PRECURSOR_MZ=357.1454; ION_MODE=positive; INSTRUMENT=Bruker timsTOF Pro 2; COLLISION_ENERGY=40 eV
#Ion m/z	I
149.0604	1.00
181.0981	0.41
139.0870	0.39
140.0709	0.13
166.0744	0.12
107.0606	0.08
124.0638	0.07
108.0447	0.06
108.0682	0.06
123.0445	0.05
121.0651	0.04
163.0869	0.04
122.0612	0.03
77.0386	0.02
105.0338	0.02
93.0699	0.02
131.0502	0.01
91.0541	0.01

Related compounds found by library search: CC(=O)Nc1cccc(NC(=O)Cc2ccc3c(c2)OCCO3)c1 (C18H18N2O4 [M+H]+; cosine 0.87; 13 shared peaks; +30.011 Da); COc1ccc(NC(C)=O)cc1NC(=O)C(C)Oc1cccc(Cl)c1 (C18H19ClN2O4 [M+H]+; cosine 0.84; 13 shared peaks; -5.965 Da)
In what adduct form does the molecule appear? [M+H]+
Computed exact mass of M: 356.1372
Formulas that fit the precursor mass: C19H20N2O5 (+2.5 ppm), C22H25ClS (+4.4 ppm), C19H20F4O2 (-5.1 ppm); 77 CHNOPSFCl formulas within 10 ppm
What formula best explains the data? C19H20N2O5
Rings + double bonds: 11
Which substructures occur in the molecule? amide; methoxy; benzene ring
Give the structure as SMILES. CC(=O)Nc1ccc(OC)c(NC(=O)Cc2ccc3c(c2)OCCO3)c1
